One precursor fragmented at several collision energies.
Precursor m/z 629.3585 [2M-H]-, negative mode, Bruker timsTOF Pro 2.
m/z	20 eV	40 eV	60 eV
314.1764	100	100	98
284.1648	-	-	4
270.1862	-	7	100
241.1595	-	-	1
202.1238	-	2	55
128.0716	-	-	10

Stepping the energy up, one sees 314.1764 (C19H24NO3-) lose its lead to 270.1862 (C18H24NO-).
Peak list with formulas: 314.1764 C19H24NO3-, 270.1862 C18H24NO-, 202.1238 C13H16NO-. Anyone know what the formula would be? C19H25NO3. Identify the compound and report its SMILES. c1cccc(C2CCC(C(=O)N3CCC(C)(C(=O)O)C3)CC2)c1. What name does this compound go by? 3-methyl-1-(4-phenylcyclohexanecarbonyl)pyrrolidine-3-carboxylic acid.
